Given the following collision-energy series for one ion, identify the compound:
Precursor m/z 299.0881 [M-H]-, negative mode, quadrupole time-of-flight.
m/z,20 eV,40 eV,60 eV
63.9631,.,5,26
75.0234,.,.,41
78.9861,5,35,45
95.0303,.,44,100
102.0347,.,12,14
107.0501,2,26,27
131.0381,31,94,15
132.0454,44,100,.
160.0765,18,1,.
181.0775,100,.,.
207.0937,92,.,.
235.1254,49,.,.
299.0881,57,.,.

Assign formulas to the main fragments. 235.1254 C13H16FN2O-; 207.0937 C11H12FN2O-; 160.0765 C10H10NO-; 132.0454 C8H6NO-; 131.0381 C8H5NO-; 102.0347 C7H4N-; 95.0303 C6H4F-; 78.9861 CH3O2S-. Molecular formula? C13H17FN2O3S. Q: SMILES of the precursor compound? O=C(CN1CCS(=O)(=O)CC1)NCc1ccccc1F.
